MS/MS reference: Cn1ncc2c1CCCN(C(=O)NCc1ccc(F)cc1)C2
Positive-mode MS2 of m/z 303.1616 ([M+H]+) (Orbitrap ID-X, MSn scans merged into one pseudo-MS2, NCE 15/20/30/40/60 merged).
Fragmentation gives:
44.0494[151]|109.0446[239]|109.0759[469]|152.1182[184]|286.1352[57]|303.1618[999]
